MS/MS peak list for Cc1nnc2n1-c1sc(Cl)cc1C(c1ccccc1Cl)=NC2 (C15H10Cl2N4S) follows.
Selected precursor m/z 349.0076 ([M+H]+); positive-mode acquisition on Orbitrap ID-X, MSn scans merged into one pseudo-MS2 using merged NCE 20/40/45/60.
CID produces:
[143.9668,6] = C5H3ClNS+
[209.0294,3]
[210.0373,6]
[211.0326,4]
[212.0043,3] = C8H7ClN3S+
[223.0451,3]
[224.0529,3]
[235.0980,4]
[243.9982,8]
[244.9945,6]
[245.0060,5]
[258.0017,3]
[259.0216,16]
[278.0621,4] = C15H10N4S+
[279.0700,9] = C15H11N4S+
[279.9750,5]
[285.0250,4]
[314.0388,50] = C15H11ClN4S+
[316.0277,7]
[349.0074,100] = C15H11Cl2N4S+
